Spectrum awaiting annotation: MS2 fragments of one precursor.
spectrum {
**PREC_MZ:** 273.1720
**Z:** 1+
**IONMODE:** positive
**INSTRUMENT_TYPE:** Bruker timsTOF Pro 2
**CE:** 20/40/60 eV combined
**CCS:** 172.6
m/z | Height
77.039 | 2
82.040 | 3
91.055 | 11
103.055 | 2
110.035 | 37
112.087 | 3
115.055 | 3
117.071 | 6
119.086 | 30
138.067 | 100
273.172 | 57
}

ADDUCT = [M+H]+
FORMULA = C15H20N4O
NAME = 3-(1-ethyl-1H-pyrazol-4-yl)-1-[(2-ethylphenyl)methyl]urea
SMILES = CCc1ccccc1CNC(=O)Nc1cnn(CC)c1
